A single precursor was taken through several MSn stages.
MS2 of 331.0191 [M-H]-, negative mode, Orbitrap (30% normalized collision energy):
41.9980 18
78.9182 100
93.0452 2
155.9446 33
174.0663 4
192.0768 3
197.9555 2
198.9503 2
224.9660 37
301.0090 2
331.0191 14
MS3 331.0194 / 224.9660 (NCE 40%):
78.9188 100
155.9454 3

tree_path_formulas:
C14H12BrN4O-, minus C6H6N2 gives C8H6BrN2O-
1. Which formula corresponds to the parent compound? C14H13BrN4O
2. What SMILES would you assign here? O=C(NC1CN(c2ccccn2)C1)c1cncc(Br)c1
